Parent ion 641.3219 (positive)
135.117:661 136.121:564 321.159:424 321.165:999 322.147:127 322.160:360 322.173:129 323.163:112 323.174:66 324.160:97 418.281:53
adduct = [2M+H]+
neutral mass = 320.1558
formula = C17H24N2O2S
fragments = 135.117 C10H15+
smiles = Cc1cc(CSCC(=O)NC23CC4CC(CC(C4)C2)C3)no1
instrument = Bruker timsTOF Pro 2
collision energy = stepped 20/40/60 eV
